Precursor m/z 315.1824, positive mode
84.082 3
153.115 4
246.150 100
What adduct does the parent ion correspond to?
[M+H]+
Candidate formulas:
C11H28Cl2N6 (-0.4 ppm), C15H27N2O3P (-2.6 ppm), C17H22N4O2 (+2.7 ppm), C16H26O6 (+7.0 ppm); 27 CHNOPSFCl formulas within 10 ppm
Provide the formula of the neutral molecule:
C17H22N4O2
Precursor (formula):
C17H23N4O2+
Main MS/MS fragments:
246.150 C15H20NO2+, 153.115 C7H13N4+, 84.082 C5H10N+
How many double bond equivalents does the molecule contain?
9
In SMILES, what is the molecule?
COc1ccccc1CCC(=O)N1CCCC1Cn1ccnn1
Exam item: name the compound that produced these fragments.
3-(2-methoxyphenyl)-1-[(2S)-2-[(1H-1,2,3-triazol-1-yl)methyl]pyrrolidin-1-yl]propan-1-one
MS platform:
Bruker timsTOF Pro 2
Collision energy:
20 eV
Collision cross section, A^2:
165.7
